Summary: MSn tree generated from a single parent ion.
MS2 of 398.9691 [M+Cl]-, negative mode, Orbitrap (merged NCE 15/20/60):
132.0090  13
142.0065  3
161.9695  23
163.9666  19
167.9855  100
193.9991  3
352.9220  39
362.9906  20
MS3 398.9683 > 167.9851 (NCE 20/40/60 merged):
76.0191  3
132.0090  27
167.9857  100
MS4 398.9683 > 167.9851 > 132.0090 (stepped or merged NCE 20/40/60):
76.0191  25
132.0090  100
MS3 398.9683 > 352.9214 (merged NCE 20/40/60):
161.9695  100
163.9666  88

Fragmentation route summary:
C14H9Cl3F3N2O2- -(C7H6Cl2F3N)-> C7H3ClNO2- -(ClH)-> C7H2NO2-
Q: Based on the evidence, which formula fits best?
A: C14H9Cl2F3N2O2
Q: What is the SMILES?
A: O=C(Nc1cc(Cl)ccc1O)Nc1cc(C(F)(F)F)ccc1Cl
